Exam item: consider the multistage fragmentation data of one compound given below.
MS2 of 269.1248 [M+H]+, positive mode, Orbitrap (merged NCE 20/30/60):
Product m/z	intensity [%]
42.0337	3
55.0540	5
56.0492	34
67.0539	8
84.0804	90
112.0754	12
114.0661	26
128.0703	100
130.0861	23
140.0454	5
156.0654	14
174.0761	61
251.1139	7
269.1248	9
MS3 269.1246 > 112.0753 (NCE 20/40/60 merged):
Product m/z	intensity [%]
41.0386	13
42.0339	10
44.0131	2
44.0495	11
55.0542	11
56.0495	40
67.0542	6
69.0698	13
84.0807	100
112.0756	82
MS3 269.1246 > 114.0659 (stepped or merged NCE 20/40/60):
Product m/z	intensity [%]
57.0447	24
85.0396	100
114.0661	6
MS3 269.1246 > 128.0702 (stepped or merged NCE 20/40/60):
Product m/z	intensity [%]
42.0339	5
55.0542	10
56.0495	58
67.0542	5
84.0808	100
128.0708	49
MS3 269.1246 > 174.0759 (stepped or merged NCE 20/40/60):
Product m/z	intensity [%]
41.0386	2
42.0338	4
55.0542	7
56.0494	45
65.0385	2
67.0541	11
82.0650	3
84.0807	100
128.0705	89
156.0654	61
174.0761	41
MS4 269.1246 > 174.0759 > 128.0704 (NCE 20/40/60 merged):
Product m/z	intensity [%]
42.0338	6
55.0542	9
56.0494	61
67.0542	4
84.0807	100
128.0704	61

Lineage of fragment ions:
C11H17N4O4+ -(C5H7N3O3)-> C6H10NO+
C11H17N4O4+ -(C7H9NO3)-> C4H8N3O+
C11H17N4O4+ -(C5H7N3O2)-> C6H10NO2+
- Elemental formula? C11H16N4O4
- Propose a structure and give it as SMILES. C1(C(=O)O)CCCN(C(=O)NCc2nc(C)no2)C1
